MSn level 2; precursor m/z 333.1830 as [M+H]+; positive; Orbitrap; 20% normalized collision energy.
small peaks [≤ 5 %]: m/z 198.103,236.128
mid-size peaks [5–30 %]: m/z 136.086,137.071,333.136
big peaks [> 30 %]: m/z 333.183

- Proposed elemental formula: C16H21FN6O
- Enter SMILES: Cc1ccnc(N2CCN(c3nc(C(C)C)c(F)c(=O)[nH]3)CC2)n1
